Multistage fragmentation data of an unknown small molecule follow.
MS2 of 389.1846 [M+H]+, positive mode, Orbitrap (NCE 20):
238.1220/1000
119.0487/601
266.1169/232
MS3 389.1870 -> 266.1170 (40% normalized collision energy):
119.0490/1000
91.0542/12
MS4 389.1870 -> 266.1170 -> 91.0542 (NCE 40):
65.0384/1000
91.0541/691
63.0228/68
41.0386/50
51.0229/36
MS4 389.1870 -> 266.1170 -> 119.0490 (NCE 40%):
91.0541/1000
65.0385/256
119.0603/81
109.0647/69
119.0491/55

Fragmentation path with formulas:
C24H25N2O3+ -(C7H9NO)-> C17H16NO2+ -(C10H9NO2)-> C7H7+
C24H25N2O3+ -(C7H9NO)-> C17H16NO2+ -(C9H9NO)-> C8H7O+
Elemental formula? C24H24N2O3
Structure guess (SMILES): COc1ccc(NC(=O)C(Cc2ccccc2)NC(=O)c2ccc(C)cc2)cc1
